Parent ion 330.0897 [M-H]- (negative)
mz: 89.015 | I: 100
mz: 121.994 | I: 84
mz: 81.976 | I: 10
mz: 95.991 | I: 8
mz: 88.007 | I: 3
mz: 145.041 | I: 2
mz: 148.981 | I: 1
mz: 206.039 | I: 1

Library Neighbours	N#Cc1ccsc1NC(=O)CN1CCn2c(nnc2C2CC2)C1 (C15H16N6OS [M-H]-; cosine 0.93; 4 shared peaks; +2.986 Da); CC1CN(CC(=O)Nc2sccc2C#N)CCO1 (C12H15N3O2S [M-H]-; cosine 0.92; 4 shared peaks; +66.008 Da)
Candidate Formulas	C14H16F3N3OS (+1.1 ppm), C9H14FN9O2S (-1.6 ppm), C12H21F3NO2PS (-3.9 ppm), C11H14F5N3O3 (+4.4 ppm), C11H20F3N3OS2 (-9.1 ppm); 71 CHNOPSFCl formulas within 10 ppm
Formula	C14H16F3N3OS
Fragments	121.994 C5H2N2S-; 95.991 C4H2NS-
Rdbe	7
Smiles	N#Cc1ccsc1NC(=O)CCN1CCCC(C(F)(F)F)C1
Instrument	Bruker timsTOF Pro 2
Collision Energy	60 eV
Ccs	173.7
